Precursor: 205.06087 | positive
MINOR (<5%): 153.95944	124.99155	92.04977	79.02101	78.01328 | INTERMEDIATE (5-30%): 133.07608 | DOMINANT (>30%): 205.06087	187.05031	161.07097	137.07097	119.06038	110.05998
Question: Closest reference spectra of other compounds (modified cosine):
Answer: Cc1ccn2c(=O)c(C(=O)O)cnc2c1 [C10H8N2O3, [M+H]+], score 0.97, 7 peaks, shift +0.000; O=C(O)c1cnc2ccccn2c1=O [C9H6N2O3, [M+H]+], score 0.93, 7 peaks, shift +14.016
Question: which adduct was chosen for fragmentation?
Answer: [M+H]+
Question: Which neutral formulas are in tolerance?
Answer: C10H8N2O3 (+0.5 ppm), C8H10F2N2S (+1.6 ppm), C5H11F3N2OS (-4.0 ppm), C5H9ClN6O (+4.7 ppm); 6 CHNOPSFCl formulas within 5 ppm
Question: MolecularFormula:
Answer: C10H8N2O3
Question: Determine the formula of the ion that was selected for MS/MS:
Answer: C10H9N2O3+
Question: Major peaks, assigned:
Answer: 187.05031 C10H7N2O2+, 161.07097 C9H9N2O+, 133.07608 C8H9N2+, 119.06038 C7H7N2+
Question: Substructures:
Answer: carboxylic acid; pyridine; pyrimidine
Question: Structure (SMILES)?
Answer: Cc1ccc2ncc(C(=O)O)c(=O)n2c1
Question: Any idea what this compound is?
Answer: 7-methyl-4-oxo-4H-pyrido[1,2-a]pyrimidine-3-carboxylic acid
Question: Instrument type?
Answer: Orbitrap ID-X
Question: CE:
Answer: 30% (normalized)
